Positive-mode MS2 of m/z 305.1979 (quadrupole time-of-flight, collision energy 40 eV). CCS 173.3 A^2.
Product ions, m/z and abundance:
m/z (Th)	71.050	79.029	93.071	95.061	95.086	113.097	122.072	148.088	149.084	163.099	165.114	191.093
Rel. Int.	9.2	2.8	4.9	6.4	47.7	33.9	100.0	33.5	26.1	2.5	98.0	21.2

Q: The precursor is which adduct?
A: [M+H]+
Q: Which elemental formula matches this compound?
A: C16H24N4O2
Q: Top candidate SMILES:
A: CCC1OCCCC1C(=O)N1CCN(c2cnccn2)CC1
